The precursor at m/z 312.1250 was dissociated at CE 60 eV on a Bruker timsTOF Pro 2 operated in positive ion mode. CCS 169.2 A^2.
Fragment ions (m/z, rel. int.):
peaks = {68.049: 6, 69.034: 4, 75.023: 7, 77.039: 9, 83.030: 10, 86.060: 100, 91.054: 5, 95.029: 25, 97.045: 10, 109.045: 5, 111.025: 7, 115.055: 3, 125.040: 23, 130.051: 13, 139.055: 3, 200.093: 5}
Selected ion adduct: [M+H]+. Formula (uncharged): C15H18FNO5. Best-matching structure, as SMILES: OC(=O)C1COCCN1C(=O)CCCOc1ccccc1F.
